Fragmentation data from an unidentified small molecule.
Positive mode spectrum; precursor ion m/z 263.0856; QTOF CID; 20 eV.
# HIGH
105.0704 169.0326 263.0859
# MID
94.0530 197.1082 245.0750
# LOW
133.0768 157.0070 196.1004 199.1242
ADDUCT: [M+H]+
PRECURSOR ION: C13H15N2O2S+
NEUTRAL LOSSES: H2O (water) to 245.0750
FORMULA: C13H14N2O2S
RDBE: 8
GROUPS: aniline nitrogen, sulfonamide, benzene ring, pyridine
NAME: 3,4-dimethyl-N-(pyridin-2-yl)benzene-1-sulfonamide
SMILES: Cc1ccc(S(=O)(=O)Nc2ccccn2)cc1C
